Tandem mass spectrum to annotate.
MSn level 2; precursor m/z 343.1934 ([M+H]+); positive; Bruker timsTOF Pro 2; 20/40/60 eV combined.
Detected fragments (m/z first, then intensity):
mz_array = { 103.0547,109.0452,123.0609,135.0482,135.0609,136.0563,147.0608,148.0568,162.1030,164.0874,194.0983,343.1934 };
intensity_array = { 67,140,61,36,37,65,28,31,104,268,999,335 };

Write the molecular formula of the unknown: C19H23FN4O. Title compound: 4-[(4,5-dicyclopropyl-4H-1,2,4-triazol-3-yl)methyl]-2-(3-fluorophenyl)morpholine. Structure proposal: Fc1cccc(C2CN(Cc3nnc(C4CC4)n3C3CC3)CCO2)c1.
